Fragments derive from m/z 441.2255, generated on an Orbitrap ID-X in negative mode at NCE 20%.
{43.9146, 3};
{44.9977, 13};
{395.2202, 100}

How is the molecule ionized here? [M+HCOO]-. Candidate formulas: C21H28N6O2 (-0.2 ppm), C12H30FN10O2P (-0.5 ppm), C21H36N2OS2 (+1.0 ppm), C13H32N8O4S (+1.5 ppm); 31 CHNOPSFCl formulas within 5 ppm. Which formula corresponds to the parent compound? C21H28N6O2. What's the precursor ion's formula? C22H29N6O4-. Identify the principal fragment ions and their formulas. 395.2202 C21H27N6O2-. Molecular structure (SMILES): CNc1ncnc2cc(C(=O)N3CCN(CC(=O)N4CCCCC4)CC3)ccc12.
